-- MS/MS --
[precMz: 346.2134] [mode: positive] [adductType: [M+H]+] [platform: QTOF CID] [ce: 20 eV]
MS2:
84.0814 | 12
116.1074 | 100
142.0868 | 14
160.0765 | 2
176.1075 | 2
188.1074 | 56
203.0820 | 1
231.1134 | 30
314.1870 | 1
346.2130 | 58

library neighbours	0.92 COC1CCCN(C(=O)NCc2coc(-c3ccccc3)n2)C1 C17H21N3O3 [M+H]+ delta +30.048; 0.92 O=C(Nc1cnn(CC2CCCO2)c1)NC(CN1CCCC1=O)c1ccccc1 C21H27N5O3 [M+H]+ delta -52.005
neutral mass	345.2052
candidate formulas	C19H27N3O3 (+2.6 ppm), C15H31F3NO2P (+4.8 ppm), C16H28F5NO (-8.6 ppm); 27 CHNOPSFCl formulas within 10 ppm
formula	C19H27N3O3
fragments	231.1134 C13H15N2O2+; 188.1074 C12H14NO+; 142.0868 C7H12NO2+; 116.1074 C6H14NO+; 84.0814 C5H10N+
groups	methoxy, urea, benzene ring, indole, piperidine
smiles	CCOc1cccc2[nH]cc(CCNC(=O)N3CCCC(OC)C3)c12
